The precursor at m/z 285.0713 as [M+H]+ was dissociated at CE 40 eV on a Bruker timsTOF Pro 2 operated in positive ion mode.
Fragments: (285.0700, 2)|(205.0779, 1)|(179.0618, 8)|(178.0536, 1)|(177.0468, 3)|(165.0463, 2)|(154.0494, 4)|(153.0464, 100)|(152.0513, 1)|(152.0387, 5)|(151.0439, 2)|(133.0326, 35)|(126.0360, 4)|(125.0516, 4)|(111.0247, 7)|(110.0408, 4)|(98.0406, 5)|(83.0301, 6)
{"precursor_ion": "C12H14FN2O3S+", "formula": "C12H13FN2O3S", "smiles": "CC1CS(=O)(=O)CC1Nc1nc2ccc(F)cc2o1", "name": "rac-(3R,4S)-3-[(6-fluoro-1,3-benzoxazol-2-yl)amino]-4-methyl-1lambda6-thiolane-1,1-dione"}
